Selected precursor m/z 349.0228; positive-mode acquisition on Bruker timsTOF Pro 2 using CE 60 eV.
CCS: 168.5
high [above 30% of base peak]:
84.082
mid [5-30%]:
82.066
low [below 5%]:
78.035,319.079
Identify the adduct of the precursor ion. [M+H]+
Monoisotopic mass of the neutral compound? 348.0143
Candidate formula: C12H17BrN2O3S
Diagnostic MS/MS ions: 84.082 = tetrahydropyridinium (piperidine type)
Compute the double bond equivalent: 5
Can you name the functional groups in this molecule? methoxy, secondary amine, sulfonamide, benzene ring, piperidine, aryl bromide
Known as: 2-bromo-5-methoxy-N-(piperidin-3-yl)benzene-1-sulfonamide
Proposed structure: COc1ccc(Br)c(S(=O)(=O)NC2CCCNC2)c1
